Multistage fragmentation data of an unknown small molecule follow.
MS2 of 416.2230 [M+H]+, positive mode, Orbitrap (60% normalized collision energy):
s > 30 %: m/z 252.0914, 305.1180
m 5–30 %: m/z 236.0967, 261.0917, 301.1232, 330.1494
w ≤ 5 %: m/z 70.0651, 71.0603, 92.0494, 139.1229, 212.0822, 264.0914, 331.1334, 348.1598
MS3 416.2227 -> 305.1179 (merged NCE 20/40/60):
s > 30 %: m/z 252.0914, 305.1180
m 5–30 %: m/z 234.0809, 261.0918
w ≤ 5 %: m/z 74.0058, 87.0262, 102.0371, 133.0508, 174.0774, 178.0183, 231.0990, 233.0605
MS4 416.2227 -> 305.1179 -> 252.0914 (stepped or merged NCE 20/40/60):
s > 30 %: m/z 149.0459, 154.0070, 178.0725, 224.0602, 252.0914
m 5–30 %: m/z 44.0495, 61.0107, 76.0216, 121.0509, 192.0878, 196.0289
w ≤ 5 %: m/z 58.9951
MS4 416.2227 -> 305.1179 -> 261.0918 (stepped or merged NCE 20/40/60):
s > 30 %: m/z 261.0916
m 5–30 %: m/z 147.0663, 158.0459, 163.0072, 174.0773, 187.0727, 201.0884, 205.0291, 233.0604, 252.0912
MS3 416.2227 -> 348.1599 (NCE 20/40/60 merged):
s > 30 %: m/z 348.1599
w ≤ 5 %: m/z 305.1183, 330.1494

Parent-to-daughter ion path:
C20H30N7OS+ -(C7H13N)-> C13H17N6OS+ -(C3H3N)-> C10H14N5OS+
C20H30N7OS+ -(C7H13N)-> C13H17N6OS+ -(C2H4O)-> C11H13N6S+
C20H30N7OS+ -(C5H8)-> C15H22N7OS+
- Formula: C20H29N7OS
- Write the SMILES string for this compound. C(=O)(c1nc(N2CCSCC2)c2cn(C)nc2n1)N1CCN(C2CCCC2)CC1
- Best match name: 4-[6-(4-CYCLOPENTYLPIPERAZINE-1-CARBONYL)-2-METHYL-2H-PYRAZOLO[3,4-D]PYRIMIDIN-4-YL]THIOMORPHOLINE
